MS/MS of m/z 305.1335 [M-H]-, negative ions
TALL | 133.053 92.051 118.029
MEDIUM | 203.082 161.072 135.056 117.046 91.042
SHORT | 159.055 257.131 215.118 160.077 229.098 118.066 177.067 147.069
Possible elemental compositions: C24H18 (-0.2 ppm), C14H16F2N6 (+1.1 ppm), C13H23FN2O3S (-1.8 ppm), C16H22N2O2S (+1.9 ppm), C12H22N2O7 (-6.3 ppm); 34 CHNOPSFCl formulas within 10 ppm. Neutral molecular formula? C16H22N2O2S. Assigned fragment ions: 203.082 C11H11N2O2-; 161.072 C9H9N2O-; 133.053 C8H7NO-; 118.029 C7H4NO-; 92.051 C6H6N-. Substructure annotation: amide, thioether, benzene ring. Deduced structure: CC(=O)Nc1ccc(C(=O)NC2CCCC(SC)C2)cc1. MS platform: Bruker timsTOF Pro 2. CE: 60 eV. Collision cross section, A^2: 186.1.
